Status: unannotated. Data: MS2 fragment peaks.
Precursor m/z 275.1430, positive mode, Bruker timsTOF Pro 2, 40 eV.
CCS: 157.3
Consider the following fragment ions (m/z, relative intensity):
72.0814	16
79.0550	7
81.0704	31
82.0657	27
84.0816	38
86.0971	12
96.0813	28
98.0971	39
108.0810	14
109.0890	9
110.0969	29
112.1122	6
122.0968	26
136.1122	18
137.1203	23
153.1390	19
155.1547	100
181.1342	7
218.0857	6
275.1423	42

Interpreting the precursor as [M+H]+ gives M = 275.1430 - 1.0073, i.e. 274.1357 Da.
At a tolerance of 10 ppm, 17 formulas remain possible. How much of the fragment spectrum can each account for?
C12H20ClFN4 -1.2 ppm, 99%
C10H16F2N6O +1.3 ppm, 78%
C12H22N2O3S +2.2 ppm, 100%
C13H15FN6 +5.5 ppm, 71%
C10H19FN6S -6.8 ppm, 97%
Product-ion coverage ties C12H22N2O3S with C12H20ClFN4; formula assigned as C12H22N2O3S (+2.2 ppm, RDBE 3).
Fragment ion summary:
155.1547 C9H19N2+, loss of C3H4O3S
110.0969 C7H12N+, loss of C5H11NO3S
98.0971 C6H12N+, loss of C6H11NO3S
84.0816 C5H10N+, loss of C7H13NO3S
81.0704 C6H9+, loss of C6H14N2O3S
Rough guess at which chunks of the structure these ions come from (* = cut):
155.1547 *N1C2CCC1CN(CC)CC2
84.0816 *CCN(C*)CC
Which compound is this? 1-{3-ethyl-3,9-diazabicyclo[4.2.1]nonan-9-yl}-2-methanesulfonylethan-1-one, C12H22N2O3S, SMILES CCN1CCC2CCC(C1)N2C(=O)CS(C)(=O)=O.
